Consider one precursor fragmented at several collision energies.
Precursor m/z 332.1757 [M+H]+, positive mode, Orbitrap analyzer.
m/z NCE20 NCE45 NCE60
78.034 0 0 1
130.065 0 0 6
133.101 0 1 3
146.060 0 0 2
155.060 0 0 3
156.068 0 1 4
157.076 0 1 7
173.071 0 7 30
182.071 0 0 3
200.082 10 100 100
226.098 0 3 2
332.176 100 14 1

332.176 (C21H22N3O+) rules the low-energy spectrum, and 200.082 (C11H10N3O+) rules the high-energy one.
Which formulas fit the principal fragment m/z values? 200.082 C11H10N3O+. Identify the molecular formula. C21H21N3O. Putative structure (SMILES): Cc1ccc(C(C)NC(=O)c2ccc(-c3cccnc3)nc2)c(C)c1.
